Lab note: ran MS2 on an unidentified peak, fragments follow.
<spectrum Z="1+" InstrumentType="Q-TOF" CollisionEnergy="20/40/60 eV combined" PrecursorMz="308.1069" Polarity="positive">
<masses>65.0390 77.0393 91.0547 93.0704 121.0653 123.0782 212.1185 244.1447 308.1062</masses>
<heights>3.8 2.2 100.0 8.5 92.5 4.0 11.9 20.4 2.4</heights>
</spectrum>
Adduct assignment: [M+H]+. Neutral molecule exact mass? 307.0991. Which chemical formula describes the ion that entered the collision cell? C14H18N3O3S+. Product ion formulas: 121.0653 C8H9O+, 93.0704 C7H9+, 91.0547 C7H7+. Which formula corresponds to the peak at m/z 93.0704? C7H9+. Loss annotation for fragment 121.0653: C6H9N3O2S. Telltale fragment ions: 91.0547 = benzyl/tropylium, 77.0393 = phenyl. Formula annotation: C14H17N3O3S. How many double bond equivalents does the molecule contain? 8. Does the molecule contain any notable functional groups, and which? methoxy; benzene ring. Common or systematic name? 3-cyclopropyl-5-{[(2-methoxyphenyl)methanesulfonyl]methyl}-1H-1,2,4-triazole. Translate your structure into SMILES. COc1ccccc1CS(=O)(=O)Cc1nc(C2CC2)n[nH]1.
